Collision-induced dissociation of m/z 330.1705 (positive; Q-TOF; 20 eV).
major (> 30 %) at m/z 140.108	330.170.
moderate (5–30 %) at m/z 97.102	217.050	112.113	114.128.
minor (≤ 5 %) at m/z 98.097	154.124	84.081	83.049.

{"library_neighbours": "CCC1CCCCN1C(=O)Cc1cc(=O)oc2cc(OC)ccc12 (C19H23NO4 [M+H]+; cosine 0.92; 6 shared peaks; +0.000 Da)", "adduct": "[M+H]+", "neutral_mass": "329.1627", "formula": "C19H23NO4", "smiles": "COc1ccc2c(CC(=O)N3CC(C)CC(C)C3)cc(=O)oc2c1"}
